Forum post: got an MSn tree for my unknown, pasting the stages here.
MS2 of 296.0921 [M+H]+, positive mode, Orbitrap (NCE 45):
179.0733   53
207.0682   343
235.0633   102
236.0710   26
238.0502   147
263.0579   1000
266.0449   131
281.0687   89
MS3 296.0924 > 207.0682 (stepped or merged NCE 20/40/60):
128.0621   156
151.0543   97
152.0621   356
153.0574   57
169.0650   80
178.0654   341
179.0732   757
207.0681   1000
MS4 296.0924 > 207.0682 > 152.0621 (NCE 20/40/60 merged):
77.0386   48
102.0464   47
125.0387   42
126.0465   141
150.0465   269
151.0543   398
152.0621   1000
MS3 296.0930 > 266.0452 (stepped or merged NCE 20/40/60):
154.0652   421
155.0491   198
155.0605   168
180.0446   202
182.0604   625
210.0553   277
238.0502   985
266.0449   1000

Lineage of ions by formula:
C17H14NO4+ -(C3H5O3)-> C14H9NO+ -(C2HNO)-> C12H8+
C17H14NO4+ -(C2H6)-> C15H8NO4+
FORMULA	C17H13NO4
NP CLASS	Alkaloids > Tyrosine alkaloids > Aporphine alkaloids
SMILES	COc1c(OC)c(O)c2c3c(cc4ccccc42)NC(=O)c13
NAME	Piperolactam D
REPORTED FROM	Piper kadsura, Piper caninum, among others
